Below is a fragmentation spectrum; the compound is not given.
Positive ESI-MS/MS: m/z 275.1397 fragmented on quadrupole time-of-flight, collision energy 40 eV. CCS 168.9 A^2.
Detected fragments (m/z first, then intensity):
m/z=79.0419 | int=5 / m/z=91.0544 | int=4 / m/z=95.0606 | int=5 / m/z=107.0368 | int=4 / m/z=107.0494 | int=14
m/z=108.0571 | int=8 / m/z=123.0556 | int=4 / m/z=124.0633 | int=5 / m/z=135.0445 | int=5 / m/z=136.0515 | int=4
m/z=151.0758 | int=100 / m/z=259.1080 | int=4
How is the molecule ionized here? [M+H]+
Neutral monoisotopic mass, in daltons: 274.1317
Elemental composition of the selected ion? C15H19N2O3+
Which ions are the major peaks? 151.0758 C9H11O2+; 108.0571 C7H8O+; 107.0494 C7H7O+
Assignment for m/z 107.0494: C7H7O+
Precursor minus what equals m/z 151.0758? C6H8N2O
Substructure-indicative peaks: 107.0494 = hydroxybenzyl; 91.0544 = benzyl/tropylium
Elemental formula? C15H18N2O3
What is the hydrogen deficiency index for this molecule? 8
What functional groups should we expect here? methoxy, aniline nitrogen, benzene ring, pyridine
Which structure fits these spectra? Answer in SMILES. COc1ccncc1NCc1ccc(OC)c(OC)c1
Known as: N-[(3,4-dimethoxyphenyl)methyl]-4-methoxypyridin-3-amine
